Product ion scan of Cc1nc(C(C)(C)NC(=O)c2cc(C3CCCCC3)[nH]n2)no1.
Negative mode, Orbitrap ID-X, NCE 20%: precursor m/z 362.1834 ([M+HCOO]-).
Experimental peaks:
high [>30%] | 83.024 [C3H3N2O-] 316.178 [C16H22N5O2-]
mid [5-30%] | 44.998
low [<5%] | 256.156 [C14H18N5-]
